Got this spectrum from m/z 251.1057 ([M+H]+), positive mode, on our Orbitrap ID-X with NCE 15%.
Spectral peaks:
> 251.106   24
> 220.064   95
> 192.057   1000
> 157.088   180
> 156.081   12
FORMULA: C12H15ClN4
SMILES: CNC(C)c1cn(-c2ccc(Cl)cc2C)nn1
